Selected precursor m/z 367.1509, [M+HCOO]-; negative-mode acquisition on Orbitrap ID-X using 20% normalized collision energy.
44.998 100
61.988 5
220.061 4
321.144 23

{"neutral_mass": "322.1529", "formula": "C16H22N2O5", "smiles": "CC(O)(CNC(=O)NC1CCOCC1)c1ccc2c(c1)OCO2"}
